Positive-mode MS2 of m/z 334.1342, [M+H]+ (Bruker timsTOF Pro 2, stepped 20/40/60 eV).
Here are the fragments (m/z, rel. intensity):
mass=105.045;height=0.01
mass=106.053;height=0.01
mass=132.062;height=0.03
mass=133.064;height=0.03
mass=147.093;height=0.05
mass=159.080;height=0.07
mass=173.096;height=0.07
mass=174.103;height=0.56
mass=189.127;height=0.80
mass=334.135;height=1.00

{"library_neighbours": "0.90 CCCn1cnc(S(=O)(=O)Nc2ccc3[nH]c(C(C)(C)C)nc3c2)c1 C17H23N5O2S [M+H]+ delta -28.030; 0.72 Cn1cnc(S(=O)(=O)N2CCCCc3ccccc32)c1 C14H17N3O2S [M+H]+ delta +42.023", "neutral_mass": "333.1259", "formula": "C15H19N5O2S", "fragments": "174.103 C10H12N3+", "smiles": "Cn1cc(S(=O)(=O)Nc2ccc3[nH]c(C(C)(C)C)nc3c2)cn1"}
